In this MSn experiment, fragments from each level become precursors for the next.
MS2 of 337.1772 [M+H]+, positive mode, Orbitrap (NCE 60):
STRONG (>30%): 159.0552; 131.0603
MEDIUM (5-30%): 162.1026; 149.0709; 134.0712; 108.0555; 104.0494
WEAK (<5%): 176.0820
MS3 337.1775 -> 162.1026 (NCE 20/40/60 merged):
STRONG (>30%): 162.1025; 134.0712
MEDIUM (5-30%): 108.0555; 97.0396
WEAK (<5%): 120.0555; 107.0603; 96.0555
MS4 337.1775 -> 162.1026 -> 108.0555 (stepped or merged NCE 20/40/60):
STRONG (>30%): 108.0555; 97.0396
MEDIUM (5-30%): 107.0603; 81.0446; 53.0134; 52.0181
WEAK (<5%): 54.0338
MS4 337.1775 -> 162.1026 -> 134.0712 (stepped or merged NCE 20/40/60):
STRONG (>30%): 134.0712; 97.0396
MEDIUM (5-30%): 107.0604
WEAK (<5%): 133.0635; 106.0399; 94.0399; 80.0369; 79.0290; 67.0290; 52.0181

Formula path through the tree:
C18H21N6O+ -(C9H9N3O)-> C9H12N3+ -(C4H6)-> C5H6N3+
C18H21N6O+ -(C9H9N3O)-> C9H12N3+ -(C2H4)-> C7H8N3+
formula: C18H20N6O
smiles: Cc1cnc2cc(C(=O)NC3CCCN(c4ncccn4)C3)ccn12
